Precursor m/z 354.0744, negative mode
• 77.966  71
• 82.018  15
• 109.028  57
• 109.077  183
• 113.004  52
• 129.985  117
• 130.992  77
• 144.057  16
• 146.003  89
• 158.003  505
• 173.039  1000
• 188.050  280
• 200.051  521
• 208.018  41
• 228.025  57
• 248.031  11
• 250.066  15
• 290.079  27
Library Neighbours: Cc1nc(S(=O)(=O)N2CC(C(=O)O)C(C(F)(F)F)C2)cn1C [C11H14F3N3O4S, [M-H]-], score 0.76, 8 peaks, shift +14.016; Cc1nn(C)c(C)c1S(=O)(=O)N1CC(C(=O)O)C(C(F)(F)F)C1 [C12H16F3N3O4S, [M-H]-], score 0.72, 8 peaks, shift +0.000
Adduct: [M-H]-
Formula: C12H16F3N3O4S
Precursor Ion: C12H15F3N3O4S-
Fragments: 188.050 C6H10N3O2S-; 173.039 C6H9N2O2S-; 158.003 C4H4N3O2S-; 146.003 C3H4N3O2S-; 130.992 C3H3N2O2S-; 129.985 C3H2N2O2S-; 109.077 C6H9N2-; 77.966 NO2S-
Smiles: O=C(O)C1CN(S(=O)(=O)c2cn(C(C)C)cn2)CC1C(F)(F)F
Instrument: Bruker timsTOF Pro 2
Collision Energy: 40 eV
Ccs: 166.7
